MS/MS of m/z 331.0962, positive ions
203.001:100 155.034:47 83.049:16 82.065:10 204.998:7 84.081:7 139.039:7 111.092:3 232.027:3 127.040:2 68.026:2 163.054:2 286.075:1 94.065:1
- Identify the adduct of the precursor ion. [M+H]+
- Which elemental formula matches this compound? C13H18N2O6S
- Annotated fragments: 203.001 C7H7O5S+; 83.049 C5H7O+; 82.065 C5H8N+
- Proposed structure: COC(=O)c1cc(S(=O)(=O)N2CCC(C(N)=O)CC2)c(C)o1
- Which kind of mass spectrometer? Bruker timsTOF Pro 2
- Collision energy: 40 eV
- Collision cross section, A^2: 172.8
